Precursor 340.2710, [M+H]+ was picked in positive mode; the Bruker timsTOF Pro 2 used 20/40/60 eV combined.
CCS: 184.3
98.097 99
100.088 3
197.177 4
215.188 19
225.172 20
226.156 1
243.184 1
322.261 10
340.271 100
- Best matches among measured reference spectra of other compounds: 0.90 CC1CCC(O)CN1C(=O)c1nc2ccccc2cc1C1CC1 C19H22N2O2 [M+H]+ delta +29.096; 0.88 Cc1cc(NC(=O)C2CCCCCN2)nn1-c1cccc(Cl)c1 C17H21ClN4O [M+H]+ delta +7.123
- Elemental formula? C17H33N5O2
- Functional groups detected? amide; primary amine; secondary amine; piperidine
- Structure, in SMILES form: CC1(C(=O)NCC(CN)NC(=O)C2(C)CCCCN2)CCCCN1
- Identify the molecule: N-{1-amino-3-[(2-methylpiperidin-2-yl)formamido]propan-2-yl}-2-methylpiperidine-2-carboxamide
